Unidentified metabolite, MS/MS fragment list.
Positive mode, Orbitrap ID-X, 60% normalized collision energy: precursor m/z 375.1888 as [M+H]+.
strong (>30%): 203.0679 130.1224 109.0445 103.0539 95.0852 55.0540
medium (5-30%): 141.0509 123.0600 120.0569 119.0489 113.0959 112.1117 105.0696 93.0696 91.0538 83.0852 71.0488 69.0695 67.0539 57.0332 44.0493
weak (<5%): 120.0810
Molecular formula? C18H25F3N2O3. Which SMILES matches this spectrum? CC(CC1CCOC1)NC(=O)NCc1ccc(COCC(F)(F)F)cc1.
